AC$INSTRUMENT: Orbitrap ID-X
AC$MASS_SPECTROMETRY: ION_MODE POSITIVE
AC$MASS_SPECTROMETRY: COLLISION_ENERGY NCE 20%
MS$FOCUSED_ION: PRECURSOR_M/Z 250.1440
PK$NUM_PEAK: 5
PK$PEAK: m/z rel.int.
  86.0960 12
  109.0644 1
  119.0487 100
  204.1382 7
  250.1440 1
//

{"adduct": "[M+H]+", "formula": "C14H19NO3", "precursor_ion": "C14H20NO3+", "fragments": "204.1382 C13H18NO+, 119.0487 C8H7O+, 86.0960 C5H12N+", "smiles": "Cc1cccc(C(=O)NC(CC(C)C)C(=O)O)c1"}
